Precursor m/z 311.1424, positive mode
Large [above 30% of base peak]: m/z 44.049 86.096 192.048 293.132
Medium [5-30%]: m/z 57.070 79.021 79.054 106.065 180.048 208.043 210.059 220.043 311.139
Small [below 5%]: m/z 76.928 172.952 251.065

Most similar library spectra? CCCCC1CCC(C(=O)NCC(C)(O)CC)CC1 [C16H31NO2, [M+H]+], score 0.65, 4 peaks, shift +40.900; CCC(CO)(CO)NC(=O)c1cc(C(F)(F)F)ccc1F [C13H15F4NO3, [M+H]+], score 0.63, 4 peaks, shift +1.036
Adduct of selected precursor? [M+H]+
Chemical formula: C15H22N2O3S
Assign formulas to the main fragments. 293.132 C15H21N2O2S+, 220.043 C11H10NO2S+, 210.059 C10H12NO2S+, 208.043 C10H10NO2S+, 192.048 C10H10NOS+, 180.048 C9H10NOS+, 86.096 C5H12N+, 44.049 C2H6N+
List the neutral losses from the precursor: H2O (water) to 293.132
Best-matching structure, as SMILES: CCCCNCC(=O)Nc1sc2c(c1C(=O)O)CCCC2
Instrument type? Orbitrap ID-X
Energy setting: merged NCE 20/30/60
